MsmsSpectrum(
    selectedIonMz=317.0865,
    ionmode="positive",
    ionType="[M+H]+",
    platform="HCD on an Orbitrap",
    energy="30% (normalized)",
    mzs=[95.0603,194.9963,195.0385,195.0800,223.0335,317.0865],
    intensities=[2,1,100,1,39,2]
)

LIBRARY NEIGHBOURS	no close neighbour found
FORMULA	C15H13FN4OS
SMILES	N(C(=O)CN(C)c1nc2c(F)cccc2s1)c1cccnc1
